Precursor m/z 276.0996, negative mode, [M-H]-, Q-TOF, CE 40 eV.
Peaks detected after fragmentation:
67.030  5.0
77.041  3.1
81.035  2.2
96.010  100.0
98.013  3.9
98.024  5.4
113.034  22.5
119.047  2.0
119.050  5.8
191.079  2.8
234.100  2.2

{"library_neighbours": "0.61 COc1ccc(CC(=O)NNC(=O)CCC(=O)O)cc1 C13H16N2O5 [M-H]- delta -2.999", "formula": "C13H15N3O4", "fragments": "119.050 C8H7O-; 113.034 C4H5N2O2-; 96.010 C4H2NO2-", "smiles": "O=C(CC1NC(=O)NC1=O)NC1CCCc2occc21"}
